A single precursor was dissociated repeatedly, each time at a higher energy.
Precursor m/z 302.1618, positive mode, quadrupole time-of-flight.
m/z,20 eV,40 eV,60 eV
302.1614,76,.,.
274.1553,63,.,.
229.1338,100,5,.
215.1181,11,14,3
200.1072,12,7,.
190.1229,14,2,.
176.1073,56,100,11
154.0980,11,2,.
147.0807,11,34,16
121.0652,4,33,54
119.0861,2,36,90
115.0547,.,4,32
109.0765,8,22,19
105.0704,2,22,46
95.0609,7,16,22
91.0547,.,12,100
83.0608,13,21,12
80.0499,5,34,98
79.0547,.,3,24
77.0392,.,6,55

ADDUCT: [M+H]+
FORMULA: C15H19N5O2
SMILES: c1cc2c(cc1C)CN(Cc1cn(CC(N)=O)nn1)CCO2
